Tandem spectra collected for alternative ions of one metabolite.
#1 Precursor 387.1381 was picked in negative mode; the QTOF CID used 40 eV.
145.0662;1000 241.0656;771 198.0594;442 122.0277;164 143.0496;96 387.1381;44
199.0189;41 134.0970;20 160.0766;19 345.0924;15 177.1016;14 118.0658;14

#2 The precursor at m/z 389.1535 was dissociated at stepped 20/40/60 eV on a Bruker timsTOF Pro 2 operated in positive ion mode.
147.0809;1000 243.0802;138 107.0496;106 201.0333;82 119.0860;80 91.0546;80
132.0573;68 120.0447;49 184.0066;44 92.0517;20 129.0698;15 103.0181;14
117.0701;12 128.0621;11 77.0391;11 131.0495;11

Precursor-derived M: 388.1454 from 387.1381 as [M-H]-, 388.1462 from 389.1535 as [M+H]+.
Question: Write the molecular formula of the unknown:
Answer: C20H24N2O4S
Question: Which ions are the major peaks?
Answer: from the [M-H]- precursor, 198.0594 C9H12NO2S-; 145.0662 C10H9O-; 122.0277 C3H8NO2S-
Question: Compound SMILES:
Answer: CC(C)NS(=O)(=O)c1cccc(C(=O)NC2CCCc3c(O)cccc32)c1
